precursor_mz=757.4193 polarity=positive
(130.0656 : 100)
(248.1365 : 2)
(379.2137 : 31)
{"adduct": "[2M+H]+", "neutral_mass": "378.2056", "formula": "C22H26N4O2", "fragments": "379.2137 C22H27N4O2+; 130.0656 C9H8N+", "smiles": "CCN(CC(=O)Nc1cccc(C(=O)N(C)C)c1)Cc1ccc2[nH]ccc2c1", "instrument": "Bruker timsTOF Pro 2", "collision_energy": "40 eV", "ccs": "268.7"}
